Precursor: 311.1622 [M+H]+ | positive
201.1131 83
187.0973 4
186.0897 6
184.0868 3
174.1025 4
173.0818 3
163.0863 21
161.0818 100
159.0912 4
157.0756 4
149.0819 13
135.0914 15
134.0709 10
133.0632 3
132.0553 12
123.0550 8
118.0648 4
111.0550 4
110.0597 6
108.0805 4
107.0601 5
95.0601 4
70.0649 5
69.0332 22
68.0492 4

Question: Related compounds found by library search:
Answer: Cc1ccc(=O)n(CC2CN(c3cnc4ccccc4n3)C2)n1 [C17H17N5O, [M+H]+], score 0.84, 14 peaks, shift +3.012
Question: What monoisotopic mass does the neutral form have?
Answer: 310.1542
Question: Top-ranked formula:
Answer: C16H18N6O
Question: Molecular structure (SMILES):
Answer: c1nc(N2CC(Cn3nc(C)ccc3=O)C2)c2[nH]c(C)cc2n1
Question: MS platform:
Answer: Orbitrap ID-X
Question: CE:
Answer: 60% (normalized)
